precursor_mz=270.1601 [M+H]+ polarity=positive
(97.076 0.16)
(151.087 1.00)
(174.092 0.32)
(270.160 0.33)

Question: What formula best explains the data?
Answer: C16H19N3O
Question: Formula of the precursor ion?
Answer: C16H20N3O+
Question: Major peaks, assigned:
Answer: 174.092 C11H12NO+, 151.087 C8H11N2O+, 97.076 C5H9N2+
Question: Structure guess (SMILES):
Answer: Cc1cc(C)n(CCC(=O)N2CCc3ccccc32)n1
Question: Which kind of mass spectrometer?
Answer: Orbitrap ID-X
Question: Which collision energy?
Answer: NCE 15
